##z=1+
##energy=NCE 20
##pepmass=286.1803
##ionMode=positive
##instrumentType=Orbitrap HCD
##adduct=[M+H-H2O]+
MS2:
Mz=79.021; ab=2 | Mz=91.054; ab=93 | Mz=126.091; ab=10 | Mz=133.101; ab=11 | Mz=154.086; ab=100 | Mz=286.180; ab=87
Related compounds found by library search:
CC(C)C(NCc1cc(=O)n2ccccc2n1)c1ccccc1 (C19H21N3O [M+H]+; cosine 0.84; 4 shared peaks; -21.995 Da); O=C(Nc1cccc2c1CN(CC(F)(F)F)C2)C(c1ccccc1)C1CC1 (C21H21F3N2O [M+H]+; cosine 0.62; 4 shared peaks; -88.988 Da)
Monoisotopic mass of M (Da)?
303.1834
Assigned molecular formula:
C18H25NO3
Can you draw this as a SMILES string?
CC(CCc1ccccc1)NC(=O)C1CCCCC1C(=O)O
